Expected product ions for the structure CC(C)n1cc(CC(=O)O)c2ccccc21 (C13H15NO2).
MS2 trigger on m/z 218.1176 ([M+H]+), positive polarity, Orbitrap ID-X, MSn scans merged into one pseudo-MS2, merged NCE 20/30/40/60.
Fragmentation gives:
{"m_z": [218.1176, 176.0706, 174.1025, 172.1120, 172.0758, 157.0884, 156.0806, 130.0650, 128.0494, 103.0541, 102.0463, 95.0490, 77.0384, 51.0229], "ab": [14, 16, 3, 47, 3, 5, 4, 100, 3, 26, 2, 24, 27, 7]}
